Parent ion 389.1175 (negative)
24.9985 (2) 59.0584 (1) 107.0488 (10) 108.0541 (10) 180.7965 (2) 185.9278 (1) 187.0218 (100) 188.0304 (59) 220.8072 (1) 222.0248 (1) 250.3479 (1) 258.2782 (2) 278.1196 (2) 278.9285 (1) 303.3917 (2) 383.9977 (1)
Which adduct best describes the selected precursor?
[M+HCOO]-
Which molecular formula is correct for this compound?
C18H20N2O3S
To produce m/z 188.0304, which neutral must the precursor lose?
C8H13N2O4
Functional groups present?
amide, methoxy, benzene ring, thiophene
What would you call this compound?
1-[4-(4-methoxyphenyl)-5-methylthiophene-2-carbonyl]-N-methylazetidine-3-carboxamide
Structural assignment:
C(=O)(c1cc(-c2ccc(OC)cc2)c(C)s1)N1CC(C(=O)NC)C1
MS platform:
Bruker timsTOF Pro 2
Energy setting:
60 eV
Collision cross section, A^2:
258.1
